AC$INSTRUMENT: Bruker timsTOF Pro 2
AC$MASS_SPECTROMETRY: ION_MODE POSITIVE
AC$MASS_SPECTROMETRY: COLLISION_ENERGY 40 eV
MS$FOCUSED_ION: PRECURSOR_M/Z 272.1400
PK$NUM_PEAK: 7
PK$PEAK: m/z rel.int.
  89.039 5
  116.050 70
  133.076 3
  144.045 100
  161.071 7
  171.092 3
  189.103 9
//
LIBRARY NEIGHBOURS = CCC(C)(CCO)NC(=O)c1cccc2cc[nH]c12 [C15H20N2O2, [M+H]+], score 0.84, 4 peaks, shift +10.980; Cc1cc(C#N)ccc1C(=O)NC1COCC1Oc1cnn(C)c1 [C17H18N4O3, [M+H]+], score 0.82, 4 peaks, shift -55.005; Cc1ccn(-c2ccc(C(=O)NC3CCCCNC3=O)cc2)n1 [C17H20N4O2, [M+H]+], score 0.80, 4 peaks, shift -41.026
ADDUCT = [M+H]+
CANDIDATE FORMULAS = C15H17N3O2 (+2.4 ppm), C13H22NO3P (-3.7 ppm), C7H22ClN7S (-6.9 ppm), C10H23FNO4P (-7.9 ppm); 18 CHNOPSFCl formulas within 10 ppm
FORMULA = C15H17N3O2
FRAGMENTS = 189.103 C11H13N2O+, 161.071 C9H9N2O+, 144.045 C9H6NO+, 116.050 C8H6N+
SMILES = CC1CN(C(=O)c2ccc3cc[nH]c3c2)CC1C(N)=O
